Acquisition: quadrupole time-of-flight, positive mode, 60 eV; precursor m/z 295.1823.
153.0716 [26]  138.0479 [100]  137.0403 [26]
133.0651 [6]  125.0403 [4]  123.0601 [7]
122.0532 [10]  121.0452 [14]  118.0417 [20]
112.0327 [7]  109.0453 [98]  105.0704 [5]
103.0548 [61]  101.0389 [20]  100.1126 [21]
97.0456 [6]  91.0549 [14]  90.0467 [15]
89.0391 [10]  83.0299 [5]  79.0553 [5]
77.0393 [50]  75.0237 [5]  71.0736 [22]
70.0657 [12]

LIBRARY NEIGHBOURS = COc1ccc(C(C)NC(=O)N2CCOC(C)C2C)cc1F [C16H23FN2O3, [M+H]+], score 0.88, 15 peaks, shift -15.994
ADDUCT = [M+H]+
FORMULA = C16H23FN2O2
SMILES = COc1cc(CCNC(=O)N(C)C(C)C2CC2)ccc1F
